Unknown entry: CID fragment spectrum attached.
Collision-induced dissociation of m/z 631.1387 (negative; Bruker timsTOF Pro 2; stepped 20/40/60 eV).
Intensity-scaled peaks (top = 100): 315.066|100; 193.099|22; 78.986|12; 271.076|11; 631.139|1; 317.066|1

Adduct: [2M-H]-
Formula: C12H16N2O6S
Smiles: C(=O)(NCc1ccc(C(=O)O)o1)C1CCCN1S(C)(=O)=O
Name: 5-{[(1-methanesulfonylpyrrolidin-2-yl)formamido]methyl}furan-2-carboxylic acid
